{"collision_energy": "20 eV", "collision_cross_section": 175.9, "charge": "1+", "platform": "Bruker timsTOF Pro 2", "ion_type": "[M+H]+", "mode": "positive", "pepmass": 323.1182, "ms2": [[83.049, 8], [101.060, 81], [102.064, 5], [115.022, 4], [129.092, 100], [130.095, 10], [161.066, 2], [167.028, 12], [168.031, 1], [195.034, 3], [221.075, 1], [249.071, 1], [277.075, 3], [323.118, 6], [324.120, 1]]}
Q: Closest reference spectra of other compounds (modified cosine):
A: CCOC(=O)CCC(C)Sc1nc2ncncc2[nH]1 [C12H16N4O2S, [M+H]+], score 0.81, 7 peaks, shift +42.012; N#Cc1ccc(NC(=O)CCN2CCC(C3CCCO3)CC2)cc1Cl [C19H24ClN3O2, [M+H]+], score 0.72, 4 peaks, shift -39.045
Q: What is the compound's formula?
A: C14H18N4O3S
Q: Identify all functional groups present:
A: ester, phenol, thioether, benzene ring
Q: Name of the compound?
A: ethyl 4-{[1-(4-hydroxyphenyl)-1H-1,2,3,4-tetrazol-5-yl]sulfanyl}pentanoate
Q: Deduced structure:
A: c1cc(O)ccc1-n1nnnc1SC(C)CCC(=O)OCC
